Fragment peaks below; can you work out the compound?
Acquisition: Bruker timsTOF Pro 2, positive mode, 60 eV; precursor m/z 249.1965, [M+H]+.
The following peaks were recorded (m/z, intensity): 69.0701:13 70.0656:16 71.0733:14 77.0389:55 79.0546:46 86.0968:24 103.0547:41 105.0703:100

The [M+H]+ assignment implies a neutral mass of 249.1965 - 1.0073 = 248.1892 Da.
Candidates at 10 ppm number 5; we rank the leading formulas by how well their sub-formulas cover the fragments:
C15H24N2O +1.5 ppm, 100%
C12H25FN2O2 -3.2 ppm, 22%
C8H21FN8 +7.7 ppm, 22%
C13H29O2P -5.2 ppm, 4%
C14H29ClO -5.9 ppm, 0%
Result: C15H24N2O explains the most MS/MS signal at +1.5 ppm, RDBE 5.
Subformula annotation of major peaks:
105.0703 C8H9+, loss of C7H16N2O
103.0547 C8H7+, loss of C7H18N2O
86.0968 C5H12N+, loss of C10H13NO
79.0546 C6H7+, loss of C9H18N2O
77.0389 C6H5+, loss of C9H20N2O; phenyl
71.0733 C4H9N+, loss of C11H16NO
70.0656 C4H8N+, loss of C11H17NO
69.0701 C5H9+, loss of C10H16N2O
Fragmentation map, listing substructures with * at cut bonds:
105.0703 *CCc1ccccc1
103.0547 *CCc1ccccc1
86.0968 *C(N)C(C)(C)C
79.0546 *c1ccccc1
Answer: C15H24N2O, CN(CCc1ccccc1)C(=O)C(N)C(C)(C)C
